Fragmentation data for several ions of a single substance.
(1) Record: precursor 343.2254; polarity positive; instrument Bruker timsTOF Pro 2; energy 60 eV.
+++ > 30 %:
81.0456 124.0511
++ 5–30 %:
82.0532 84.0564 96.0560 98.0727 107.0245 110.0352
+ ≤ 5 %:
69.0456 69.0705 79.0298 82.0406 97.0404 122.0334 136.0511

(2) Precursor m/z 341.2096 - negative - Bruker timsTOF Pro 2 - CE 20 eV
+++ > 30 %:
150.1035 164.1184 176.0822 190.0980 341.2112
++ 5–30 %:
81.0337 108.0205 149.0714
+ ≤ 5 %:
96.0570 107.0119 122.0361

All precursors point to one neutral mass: 342.2181 from 343.2254 as [M+H]+, 342.2169 from 341.2096 as [M-H]-.
{"formula": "C18H26N6O", "fragments": "from the [M-H]- precursor, 190.0980 C10H12N3O-; 176.0822 C9H10N3O-; 164.1184 C9H14N3-; 150.1035 C8H12N3-; 108.0205 C4H2N3O-", "smiles": "Cc1c(NC(=O)Nc2cnn(C(C)C3CC3)c2)cnn1C1CCCC1"}
